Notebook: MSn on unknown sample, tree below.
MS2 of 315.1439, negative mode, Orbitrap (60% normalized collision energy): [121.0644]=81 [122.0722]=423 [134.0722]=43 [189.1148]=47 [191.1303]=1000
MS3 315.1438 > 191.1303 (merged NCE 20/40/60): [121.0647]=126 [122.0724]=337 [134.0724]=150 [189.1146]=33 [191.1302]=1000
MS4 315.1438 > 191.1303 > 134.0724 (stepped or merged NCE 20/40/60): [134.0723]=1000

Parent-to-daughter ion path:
C14H18F3N4O- -(C4H3F3O)-> C10H15N4- -(C3H7N)-> C7H8N3-
- The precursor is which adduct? [M-H]-
- What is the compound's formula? C14H19F3N4O
- Deduced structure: FC(F)(F)CCC(=O)N1CCCC(c2n[nH]c(C3CC3)n2)C1
